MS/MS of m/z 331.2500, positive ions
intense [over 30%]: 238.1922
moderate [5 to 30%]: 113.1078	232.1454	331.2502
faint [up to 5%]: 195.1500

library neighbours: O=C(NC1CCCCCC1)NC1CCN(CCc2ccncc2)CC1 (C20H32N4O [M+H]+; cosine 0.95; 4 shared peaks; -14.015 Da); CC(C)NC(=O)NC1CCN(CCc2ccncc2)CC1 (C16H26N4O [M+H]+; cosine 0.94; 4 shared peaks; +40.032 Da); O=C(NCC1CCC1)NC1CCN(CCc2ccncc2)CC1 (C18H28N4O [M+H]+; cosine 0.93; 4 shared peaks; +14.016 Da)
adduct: [M+H]+
candidate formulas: C19H30N4O (+2.3 ppm), C17H35N2O2P (-2.7 ppm), C18H35ClN2O (-3.2 ppm), C18H34O5 (+6.4 ppm), C16H34N4OS (-7.9 ppm); 10 CHNOPSFCl formulas within 10 ppm
formula: C19H30N4O
precursor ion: C19H31N4O+
fragments: 238.1922 C13H24N3O+; 232.1454 C13H18N3O+; 113.1078 C6H13N2+
name: 3-cyclohexyl-1-{1-[2-(pyridin-4-yl)ethyl]piperidin-4-yl}urea
smiles: O=C(NC1CCCCC1)NC1CCN(CCc2ccncc2)CC1
instrument: Bruker timsTOF Pro 2
collision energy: 20 eV
ccs: 181.3
